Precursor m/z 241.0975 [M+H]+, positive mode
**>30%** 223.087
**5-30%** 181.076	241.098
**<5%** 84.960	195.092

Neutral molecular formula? C14H12N2O2. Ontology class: Harmala alkaloids. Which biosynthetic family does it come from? Alkaloids / Tryptophan alkaloids. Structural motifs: carboxylic acid, benzene ring, pyridine, indole. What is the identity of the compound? 3-(9H-pyrido(3,4-b)indol-1-yl)propanoic acid. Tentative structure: O=C(O)CCc1nccc2c1[nH]c1ccccc12. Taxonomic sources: Picrasma quassioides, Eurycoma longifolia, Aerva lanata, Eurycoma harmandiana, among others. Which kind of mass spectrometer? Orbitrap ID-X. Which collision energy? 30% (normalized).
